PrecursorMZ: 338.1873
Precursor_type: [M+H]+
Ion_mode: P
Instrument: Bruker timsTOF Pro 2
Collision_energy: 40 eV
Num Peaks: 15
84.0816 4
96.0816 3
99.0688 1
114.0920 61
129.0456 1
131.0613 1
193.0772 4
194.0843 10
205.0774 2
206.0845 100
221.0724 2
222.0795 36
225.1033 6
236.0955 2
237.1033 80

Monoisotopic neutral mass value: 337.1790
Identify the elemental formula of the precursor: C20H24N3O2+
Give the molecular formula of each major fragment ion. 237.1033 C15H13N2O+, 206.0845 C14H10N2+, 114.0920 C6H12NO+
So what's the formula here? C20H23N3O2
Output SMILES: COc1ccc(-n2c(CN3CCOC(C)C3)nc3ccccc32)cc1
Compound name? 1-(4-methoxyphenyl)-2-[(2-methylmorpholin-4-yl)methyl]-1H-1,3-benzodiazole
